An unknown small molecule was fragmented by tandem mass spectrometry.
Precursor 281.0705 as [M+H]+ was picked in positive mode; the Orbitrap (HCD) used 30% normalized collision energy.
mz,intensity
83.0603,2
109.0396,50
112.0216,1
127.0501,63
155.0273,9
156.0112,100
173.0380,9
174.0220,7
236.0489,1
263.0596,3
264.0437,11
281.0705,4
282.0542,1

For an [M+H]+ ion, the uncharged species has mass 281.0705 - 1.0073 = 280.0632 Da.
My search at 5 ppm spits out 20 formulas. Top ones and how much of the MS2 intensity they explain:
C9H6F2N8O -0.1 ppm, 71%
C11H12N4O3S +0.8 ppm, 100%
C8H13FN4O4S -3.3 ppm, 94%
Formula C11H12N4O3S matches the most product ion signal (+0.8 ppm, 8 rings plus double bonds).
Going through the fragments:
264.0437 C11H10N3O3S+, loss of ammonia (H3N)
263.0596 C11H11N4O2S+, loss of water (H2O)
173.0380 C6H9N2O2S+, loss of C5H4N2O
156.0112 C6H6NO2S+, loss of C5H7N3O
155.0273 C6H7N2OS+, loss of C5H6N2O2
109.0396 C5H5N2O+, loss of C6H8N2O2S
Bond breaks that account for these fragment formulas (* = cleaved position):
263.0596 *C(=O)c1sc(CNC(=O)c2cc(C)[nH]n2)nc1C
173.0380 *NCc1nc(C)c(C(=O)O)s1
156.0112 *Cc1nc(C)c(C(=O)O)s1
109.0396 *C(=O)c1cc(C)[nH]n1
Record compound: 4-methyl-2-{[(5-methyl-1H-pyrazol-3-yl)formamido]methyl}-1,3-thiazole-5-carboxylic acid [C11H12N4O3S] Cc1cc(C(=O)NCc2nc(C)c(C(=O)O)s2)n[nH]1
